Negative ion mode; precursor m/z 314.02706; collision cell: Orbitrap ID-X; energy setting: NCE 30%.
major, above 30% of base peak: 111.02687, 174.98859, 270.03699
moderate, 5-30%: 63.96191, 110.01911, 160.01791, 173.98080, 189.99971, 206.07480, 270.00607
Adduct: [M-H]-
Neutral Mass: 315.0347
Precursor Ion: C11H12N3O4S2-
Fragments: 270.03699 C10H12N3O2S2-; 174.98859 C6H7O2S2-; 160.01791 C4H6N3O2S-; 111.02687 C6H7S-; 63.96191 O2S-
Neutral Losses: CO2 (carbon dioxide) to 270.03699
Formula: C11H13N3O4S2
Rdbe: 7
Groups: carboxylic acid; aniline nitrogen; sulfonamide; thiophene; pyrazole
Smiles: Cc1cc(S(=O)(=O)Nc2cnn(CC(=O)O)c2)c(C)s1
